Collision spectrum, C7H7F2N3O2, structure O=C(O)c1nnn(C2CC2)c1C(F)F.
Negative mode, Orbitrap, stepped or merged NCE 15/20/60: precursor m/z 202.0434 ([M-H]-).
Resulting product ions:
158.0533:999[C6H6F2N3-] 138.0471:24[C6H5FN3-] 90.0345:82 50.0031:489
